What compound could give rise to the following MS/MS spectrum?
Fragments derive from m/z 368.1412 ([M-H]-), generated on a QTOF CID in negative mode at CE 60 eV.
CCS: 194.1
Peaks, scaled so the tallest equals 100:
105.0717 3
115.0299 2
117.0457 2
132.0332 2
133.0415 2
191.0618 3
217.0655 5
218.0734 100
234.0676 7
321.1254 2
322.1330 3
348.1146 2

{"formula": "C23H19N3O2", "smiles": "Cc1cccc(C(=O)Nc2ccccc2-c2nc3ccccc3nc2O)c1C"}
